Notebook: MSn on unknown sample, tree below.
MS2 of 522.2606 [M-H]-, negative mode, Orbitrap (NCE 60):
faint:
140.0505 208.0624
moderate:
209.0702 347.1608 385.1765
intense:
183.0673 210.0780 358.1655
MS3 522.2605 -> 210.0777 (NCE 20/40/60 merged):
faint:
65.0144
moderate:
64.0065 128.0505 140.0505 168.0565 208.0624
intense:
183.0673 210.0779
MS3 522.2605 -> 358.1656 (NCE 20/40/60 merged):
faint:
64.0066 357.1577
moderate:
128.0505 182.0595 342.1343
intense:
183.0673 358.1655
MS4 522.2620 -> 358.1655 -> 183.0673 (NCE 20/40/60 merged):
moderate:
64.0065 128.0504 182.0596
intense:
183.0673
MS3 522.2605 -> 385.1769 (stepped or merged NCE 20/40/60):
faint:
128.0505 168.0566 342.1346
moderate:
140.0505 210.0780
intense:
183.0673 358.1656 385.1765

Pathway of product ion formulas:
C30H32N7O2- -(C19H24N2O2)-> C11H8N5-
C30H32N7O2- -(C8H11NO)-> C22H21N6O-
Give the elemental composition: C30H33N7O2. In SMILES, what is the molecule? C=CC(=O)N1CCCC(n2nc(-c3cccc(C(=O)Nc4ccc(C(C)C)c(C)c4)c3)c3c(N)ncnc32)C1. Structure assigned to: Discontinued See A191400.
